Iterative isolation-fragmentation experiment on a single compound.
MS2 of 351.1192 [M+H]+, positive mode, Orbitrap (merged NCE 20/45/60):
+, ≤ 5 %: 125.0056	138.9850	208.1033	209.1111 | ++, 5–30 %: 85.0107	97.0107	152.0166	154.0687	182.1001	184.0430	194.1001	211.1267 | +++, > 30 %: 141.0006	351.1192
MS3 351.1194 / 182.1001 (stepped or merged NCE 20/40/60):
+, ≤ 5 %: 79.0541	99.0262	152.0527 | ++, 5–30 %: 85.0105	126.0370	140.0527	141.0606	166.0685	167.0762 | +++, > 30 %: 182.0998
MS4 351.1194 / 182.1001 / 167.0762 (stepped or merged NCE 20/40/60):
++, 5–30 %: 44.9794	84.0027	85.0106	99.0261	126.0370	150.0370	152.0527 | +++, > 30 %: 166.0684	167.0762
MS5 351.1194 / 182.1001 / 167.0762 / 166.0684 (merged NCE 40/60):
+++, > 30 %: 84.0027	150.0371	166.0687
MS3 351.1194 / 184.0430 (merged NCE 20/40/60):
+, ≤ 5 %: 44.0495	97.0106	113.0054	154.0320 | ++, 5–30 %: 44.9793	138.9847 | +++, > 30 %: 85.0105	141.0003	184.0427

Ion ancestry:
C17H23N2O2S2+, minus C7H7NO2S gives C10H16NS+, minus CH3 gives C9H13NS+, minus H gives C9H12NS+
C17H23N2O2S2+, minus C9H13NS gives C8H10NO2S+
1. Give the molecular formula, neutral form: C17H22N2O2S2
2. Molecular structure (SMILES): CC(C)c1csc(C2CCCN(Cc3ccsc3C(=O)O)C2)n1
